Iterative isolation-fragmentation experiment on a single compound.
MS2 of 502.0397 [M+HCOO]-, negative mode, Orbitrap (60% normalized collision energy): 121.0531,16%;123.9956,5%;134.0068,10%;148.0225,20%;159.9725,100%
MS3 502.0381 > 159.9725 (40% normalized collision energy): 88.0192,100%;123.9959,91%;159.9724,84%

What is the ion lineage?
C23H18Cl2N3O4S- -(C17H14N2O4S)-> C6H4Cl2N-
1. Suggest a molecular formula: C22H17Cl2N3O2S
2. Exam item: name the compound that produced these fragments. diflapolin
3. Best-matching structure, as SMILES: c1cc(Cl)c(Cl)cc1NC(=O)Nc1ccc(OCc2nc3ccccc3s2)cc1C
